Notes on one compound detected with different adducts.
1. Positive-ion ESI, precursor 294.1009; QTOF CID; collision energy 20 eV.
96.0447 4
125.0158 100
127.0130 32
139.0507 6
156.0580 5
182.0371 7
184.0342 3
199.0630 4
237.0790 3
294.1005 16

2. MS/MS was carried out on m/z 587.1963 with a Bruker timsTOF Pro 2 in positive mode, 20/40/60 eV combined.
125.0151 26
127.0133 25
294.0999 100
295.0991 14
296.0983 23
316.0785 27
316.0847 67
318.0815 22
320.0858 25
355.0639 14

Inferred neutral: 293.0936 from 294.1009 as [M+H]+, 293.0945 from 587.1963 as [2M+H]+
1. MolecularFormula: C14H16ClN3O2
2. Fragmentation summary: from the [2M+H]+ precursor, 294.0999 C14H17ClN3O2+, 125.0151 C7H6Cl+
3. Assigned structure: Cc1cc(CNC(=O)N(C)Cc2cccc(Cl)c2)on1
